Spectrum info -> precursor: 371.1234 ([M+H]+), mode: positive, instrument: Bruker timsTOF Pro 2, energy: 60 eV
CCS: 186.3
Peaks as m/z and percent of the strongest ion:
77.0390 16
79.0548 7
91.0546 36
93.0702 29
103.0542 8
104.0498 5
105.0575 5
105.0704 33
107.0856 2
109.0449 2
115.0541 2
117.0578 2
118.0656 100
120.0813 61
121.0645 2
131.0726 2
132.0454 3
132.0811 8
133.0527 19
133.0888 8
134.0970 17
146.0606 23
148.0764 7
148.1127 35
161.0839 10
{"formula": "C20H19FN2O2S", "groups": "amide; benzene ring; thiazole; aryl fluoride", "smiles": "CCN(C(=O)Cn1c(-c2ccccc2F)csc1=O)c1ccccc1C"}
